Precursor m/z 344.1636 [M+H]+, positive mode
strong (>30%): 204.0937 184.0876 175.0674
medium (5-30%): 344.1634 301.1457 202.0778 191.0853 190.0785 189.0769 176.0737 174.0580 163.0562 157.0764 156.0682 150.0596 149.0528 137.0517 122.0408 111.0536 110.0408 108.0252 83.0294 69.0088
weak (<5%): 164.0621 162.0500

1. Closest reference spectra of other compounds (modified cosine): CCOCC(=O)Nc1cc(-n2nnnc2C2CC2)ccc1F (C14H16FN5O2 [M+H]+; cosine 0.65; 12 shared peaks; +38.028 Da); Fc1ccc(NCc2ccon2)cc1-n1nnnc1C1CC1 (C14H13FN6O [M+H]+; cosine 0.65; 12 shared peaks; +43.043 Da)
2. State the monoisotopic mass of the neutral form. 343.1557
3. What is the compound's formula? C16H18FN7O
4. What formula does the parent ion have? C16H19FN7O+
5. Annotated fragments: 204.0937 C11H11FN3+; 202.0778 C11H9FN3+; 110.0408 C6H5FN+
6. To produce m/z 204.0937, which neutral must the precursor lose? C5H8N4O
7. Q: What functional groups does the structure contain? aniline nitrogen, benzene ring, aryl fluoride
8. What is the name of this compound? 3-(5-cyclopropyl-1H-1,2,3,4-tetrazol-1-yl)-4-fluoro-N-[(3-propyl-1,2,4-oxadiazol-5-yl)methyl]aniline
9. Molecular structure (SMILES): C(CC)c1noc(CNc2ccc(F)c(-n3nnnc3C3CC3)c2)n1
10. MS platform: Bruker timsTOF Pro 2
11. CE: stepped 20/40/60 eV
12. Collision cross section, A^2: 181.6
